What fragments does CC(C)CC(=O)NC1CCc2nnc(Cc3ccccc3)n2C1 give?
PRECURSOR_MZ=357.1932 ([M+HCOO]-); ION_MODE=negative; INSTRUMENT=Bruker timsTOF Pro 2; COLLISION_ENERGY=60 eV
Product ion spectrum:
    100.0763 48
    116.0518 68
    171.0791 401
    172.0879 1000
    184.0867 143
    198.1040 72
    210.1034 280
    227.1296 313
CCS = 189.9
